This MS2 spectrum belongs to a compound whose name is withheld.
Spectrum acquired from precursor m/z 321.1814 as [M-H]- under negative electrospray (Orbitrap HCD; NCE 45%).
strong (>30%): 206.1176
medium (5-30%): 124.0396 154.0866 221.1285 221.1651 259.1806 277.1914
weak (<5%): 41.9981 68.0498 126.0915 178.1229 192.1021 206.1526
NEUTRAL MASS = 322.1893
PRECURSOR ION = C17H25N2O4-
FRAGMENTS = 277.1914 C16H25N2O2-, 221.1651 C13H21N2O-, 221.1285 C12H17N2O2-, 206.1176 C12H16NO2-, 124.0396 C6H6NO2-
NEUTRAL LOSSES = CO2 (carbon dioxide) to 277.1914
DIAGNOSTIC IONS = 41.9981 = cyanate
FORMULA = C17H26N2O4
RDBE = 6
GROUPS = carboxylic acid; lactam; piperazine; pyrrolidine
SMILES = CCCC(C(=O)O)N1C(=O)C2CC3CCCCC3N2C(=O)C1C
NAME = Perindoprilat Lactam A
